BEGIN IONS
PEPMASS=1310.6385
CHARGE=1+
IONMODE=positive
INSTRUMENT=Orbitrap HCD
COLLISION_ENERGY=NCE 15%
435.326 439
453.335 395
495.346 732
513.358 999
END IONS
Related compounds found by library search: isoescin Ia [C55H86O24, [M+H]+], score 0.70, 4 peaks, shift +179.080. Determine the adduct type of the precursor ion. [M+NH4]+. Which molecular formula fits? C61H96O29. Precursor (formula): C61H100NO29+. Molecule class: Lipids and lipid-like molecules > Prenol lipids > Terpene glycosides. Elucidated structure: CCC(C)(OC(C)=O)C(=O)OC1C(OC(C)=O)C2(CO)C(CC1(C)C)C1=CCC3C4(C)CCC(OC5OC(C(=O)O)C(O)C(OC6OCC(O)C(OC7OCC(O)C(O)C7O)C6O)C5OC5OC(CO)C(O)C(O)C5O)C(C)(C)C4CCC3(C)C1(C)C(O)C2O.
